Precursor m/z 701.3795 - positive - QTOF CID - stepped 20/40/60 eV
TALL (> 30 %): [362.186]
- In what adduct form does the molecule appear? [2M+Na]+
- Formula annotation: C20H25N3O2
